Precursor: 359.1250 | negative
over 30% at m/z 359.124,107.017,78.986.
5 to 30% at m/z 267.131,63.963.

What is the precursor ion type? [M-H]-
How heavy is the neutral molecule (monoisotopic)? 360.1319
Formula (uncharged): C16H22F2N2O3S
For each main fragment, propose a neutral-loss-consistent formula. 267.131 C14H17F2N2O-, 107.017 C3H7O2S-, 78.986 CH3O2S-, 63.963 O2S-
Which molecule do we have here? N-{1-[(3,4-difluorophenyl)methyl]piperidin-4-yl}-2-(ethanesulfonyl)acetamide
Proposed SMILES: CCS(=O)(=O)CC(=O)NC1CCN(Cc2ccc(F)c(F)c2)CC1
Instrument: Bruker timsTOF Pro 2
Energy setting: stepped 20/40/60 eV
Collision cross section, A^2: 194.6
